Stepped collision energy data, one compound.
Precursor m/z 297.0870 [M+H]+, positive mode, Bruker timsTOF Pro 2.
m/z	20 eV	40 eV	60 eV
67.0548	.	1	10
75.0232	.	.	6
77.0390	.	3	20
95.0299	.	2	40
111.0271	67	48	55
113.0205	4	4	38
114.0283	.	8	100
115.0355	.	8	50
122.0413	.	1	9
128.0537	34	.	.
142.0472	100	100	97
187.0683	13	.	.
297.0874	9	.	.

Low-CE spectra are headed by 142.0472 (C7H6F2N+); high-CE spectra are headed by 114.0283 (C6H4F2+).
Question: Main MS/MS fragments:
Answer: 187.0683 C8H9F2N2O+, 142.0472 C7H6F2N+, 115.0355 C6H5F2+, 114.0283 C6H4F2+, 113.0205 C6H3F2+, 77.0390 C6H5+
Question: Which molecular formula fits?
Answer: C14H14F2N2OS
Question: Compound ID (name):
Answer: 2-[(3,5-difluorophenyl)amino]-N-[2-(thiophen-2-yl)ethyl]acetamide
Question: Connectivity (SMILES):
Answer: O=C(CNc1cc(F)cc(F)c1)NCCc1cccs1
